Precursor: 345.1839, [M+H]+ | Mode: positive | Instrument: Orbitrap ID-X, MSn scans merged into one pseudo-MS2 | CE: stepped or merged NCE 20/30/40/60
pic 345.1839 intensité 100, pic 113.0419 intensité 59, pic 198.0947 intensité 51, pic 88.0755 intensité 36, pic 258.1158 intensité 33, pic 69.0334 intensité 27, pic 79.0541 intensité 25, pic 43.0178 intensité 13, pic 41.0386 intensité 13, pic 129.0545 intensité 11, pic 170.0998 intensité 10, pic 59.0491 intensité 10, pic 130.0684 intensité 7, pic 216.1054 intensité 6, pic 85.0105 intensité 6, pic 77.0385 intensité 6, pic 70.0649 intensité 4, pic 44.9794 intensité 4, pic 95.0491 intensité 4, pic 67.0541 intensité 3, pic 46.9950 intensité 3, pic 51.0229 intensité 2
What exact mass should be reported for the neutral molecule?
344.1770
Give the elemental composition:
C16H28N2O4S
Which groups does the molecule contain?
ester, amide, tertiary amine, thioether, morpholine
Give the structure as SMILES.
CC(=O)OC(C)(C)C(=O)NCC1(N2CCOCC2)CCSCC1
